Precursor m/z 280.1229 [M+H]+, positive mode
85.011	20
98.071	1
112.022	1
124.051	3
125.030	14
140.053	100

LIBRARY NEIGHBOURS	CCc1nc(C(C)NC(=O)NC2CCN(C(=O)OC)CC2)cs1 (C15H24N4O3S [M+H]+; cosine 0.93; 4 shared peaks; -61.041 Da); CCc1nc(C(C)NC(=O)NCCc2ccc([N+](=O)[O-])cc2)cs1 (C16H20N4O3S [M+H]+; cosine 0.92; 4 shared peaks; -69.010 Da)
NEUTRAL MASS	279.1154
CANDIDATE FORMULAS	C12H17N5OS (+0.9 ppm), C10H19FN3O3P (+2.9 ppm), C9H15F6N3 (-5.0 ppm), C13H18N3O2P (+7.0 ppm); 20 CHNOPSFCl formulas within 10 ppm
FORMULA	C12H17N5OS
PRECURSOR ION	C12H18N5OS+
FRAGMENTS	140.053 C7H10NS+; 125.030 C6H7NS+
SMILES	CCc1nc(C(C)NC(=O)Nc2cnn(C)c2)cs1
NAME	3-[1-(2-ethyl-1,3-thiazol-4-yl)ethyl]-1-(1-methyl-1H-pyrazol-4-yl)urea
INSTRUMENT	Bruker timsTOF Pro 2
COLLISION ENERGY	40 eV
CCS	165.0
